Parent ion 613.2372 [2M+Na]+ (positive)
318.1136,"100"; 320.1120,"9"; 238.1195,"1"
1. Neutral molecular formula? C15H21NO3S
2. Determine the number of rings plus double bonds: 6
3. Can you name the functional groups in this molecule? amide; sulfone; benzene ring
4. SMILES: CC(C(=O)N(c1ccccc1)C1CCCC1)S(C)(=O)=O
5. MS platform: Bruker timsTOF Pro 2
6. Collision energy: 40 eV
7. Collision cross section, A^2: 246.1
